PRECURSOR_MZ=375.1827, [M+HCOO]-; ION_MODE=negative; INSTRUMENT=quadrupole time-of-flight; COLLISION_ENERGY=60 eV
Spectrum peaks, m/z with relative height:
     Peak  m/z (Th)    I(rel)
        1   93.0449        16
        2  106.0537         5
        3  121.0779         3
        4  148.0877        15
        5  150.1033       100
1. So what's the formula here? C18H23FN4O
2. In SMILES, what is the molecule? Cc1ccc(C(C)NC(=O)N2CCC(c3c[nH]cn3)CC2)cc1F
